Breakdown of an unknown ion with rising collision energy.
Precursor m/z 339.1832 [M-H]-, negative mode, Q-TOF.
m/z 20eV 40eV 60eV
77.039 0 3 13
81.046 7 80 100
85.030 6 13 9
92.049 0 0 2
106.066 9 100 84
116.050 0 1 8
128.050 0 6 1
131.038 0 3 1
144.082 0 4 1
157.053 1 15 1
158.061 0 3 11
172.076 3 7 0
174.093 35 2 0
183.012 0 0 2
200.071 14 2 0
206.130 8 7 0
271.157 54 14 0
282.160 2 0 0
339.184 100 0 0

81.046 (C4H5N2-) becomes the base peak at high energy, while 339.184 (C19H23N4O2-) holds that role at low energy.
- Base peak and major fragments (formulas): 271.157 C15H19N4O-, 200.071 C12H10NO2-, 174.093 C11H12NO-, 158.061 C10H8NO-, 106.066 C7H8N-, 81.046 C4H5N2-, 77.039 C6H5-
- Molecular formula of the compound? C19H24N4O2
- Propose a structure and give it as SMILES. N(CCCn1ccnc1C)C(=O)c1ccccc1N(C)C(=O)C1CC1
- Proposed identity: N-[3-(2-methyl-1H-imidazol-1-yl)propyl]-2-(N-methylcyclopropaneamido)benzamide
